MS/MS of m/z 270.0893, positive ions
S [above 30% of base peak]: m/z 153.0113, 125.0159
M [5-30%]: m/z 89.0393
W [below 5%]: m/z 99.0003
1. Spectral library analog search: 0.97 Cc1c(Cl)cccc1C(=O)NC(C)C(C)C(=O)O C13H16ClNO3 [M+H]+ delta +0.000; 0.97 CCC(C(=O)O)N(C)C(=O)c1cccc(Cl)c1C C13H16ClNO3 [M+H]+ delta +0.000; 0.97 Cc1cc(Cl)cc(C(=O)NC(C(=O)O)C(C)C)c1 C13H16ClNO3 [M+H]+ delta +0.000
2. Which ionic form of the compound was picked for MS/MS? [M+H]+
3. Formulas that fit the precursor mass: C13H16ClNO3 (+0.6 ppm), C10H17ClFNO4 (-3.7 ppm), C11H15N3O3S (-5.2 ppm), C6H13ClFN7O2 (+6.3 ppm); 24 CHNOPSFCl formulas within 10 ppm
4. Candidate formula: C13H16ClNO3
5. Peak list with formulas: 153.0113 C8H6ClO+, 125.0159 C7H6Cl+, 89.0393 C7H5+
6. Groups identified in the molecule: carboxylic acid, amide, benzene ring, aryl chloride
7. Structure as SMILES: Cc1c(Cl)cccc1C(=O)NC(C(=O)O)C(C)C
8. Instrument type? Bruker timsTOF Pro 2
9. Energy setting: 40 eV
10. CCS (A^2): 160.3
